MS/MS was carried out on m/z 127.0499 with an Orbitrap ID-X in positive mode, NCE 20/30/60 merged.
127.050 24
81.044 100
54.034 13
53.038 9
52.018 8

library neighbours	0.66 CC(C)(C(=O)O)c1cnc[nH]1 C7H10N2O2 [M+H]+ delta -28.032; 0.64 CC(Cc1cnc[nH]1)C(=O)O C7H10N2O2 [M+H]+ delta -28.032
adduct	[M+H]+
candidate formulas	C5H6N2O2 (-2.4 ppm)
formula	C5H6N2O2
precursor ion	C5H7N2O2+
smiles	O=C(O)Cn1cccn1
name	2-(1H-Pyrazol-1-Yl)Acetic Acid
